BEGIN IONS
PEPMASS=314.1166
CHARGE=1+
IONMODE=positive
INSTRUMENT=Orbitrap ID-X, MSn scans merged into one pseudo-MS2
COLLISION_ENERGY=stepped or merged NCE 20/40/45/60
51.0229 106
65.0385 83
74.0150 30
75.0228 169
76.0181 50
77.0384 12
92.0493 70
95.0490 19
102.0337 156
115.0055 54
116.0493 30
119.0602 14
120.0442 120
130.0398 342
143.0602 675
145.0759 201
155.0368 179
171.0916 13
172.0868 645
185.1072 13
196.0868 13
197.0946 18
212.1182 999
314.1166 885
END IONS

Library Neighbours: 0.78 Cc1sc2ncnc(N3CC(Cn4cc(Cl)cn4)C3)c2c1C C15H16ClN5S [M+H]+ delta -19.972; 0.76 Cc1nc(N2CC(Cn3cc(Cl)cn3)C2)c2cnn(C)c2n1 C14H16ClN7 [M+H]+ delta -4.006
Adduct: [M+H]+
Formula: C16H16ClN5
Smiles: Cc1nc2ccccc2nc1N1CC(Cn2cc(Cl)cn2)C1
